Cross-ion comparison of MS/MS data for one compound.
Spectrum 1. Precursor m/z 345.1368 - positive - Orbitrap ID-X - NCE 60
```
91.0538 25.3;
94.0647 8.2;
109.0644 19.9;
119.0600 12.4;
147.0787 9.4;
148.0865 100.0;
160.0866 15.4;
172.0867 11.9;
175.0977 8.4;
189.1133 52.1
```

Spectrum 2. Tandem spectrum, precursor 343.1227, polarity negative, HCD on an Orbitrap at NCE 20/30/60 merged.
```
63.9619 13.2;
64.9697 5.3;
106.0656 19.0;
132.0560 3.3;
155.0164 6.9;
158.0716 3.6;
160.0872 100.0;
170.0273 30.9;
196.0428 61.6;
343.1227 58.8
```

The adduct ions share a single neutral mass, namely 344.1295 from 345.1368 as [M+H]+; 344.1300 from 343.1227 as [M-H]-.
formula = C17H20N4O2S
fragments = from the [M+H]+ precursor, 189.1133 C10H13N4+; 172.0867 C10H10N3+; 160.0866 C9H10N3+; 148.0865 C8H10N3+; 91.0538 C7H7+
smiles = Cc1cccc(S(=O)(=O)NCCCc2cnc3cc(C)nn3c2)c1
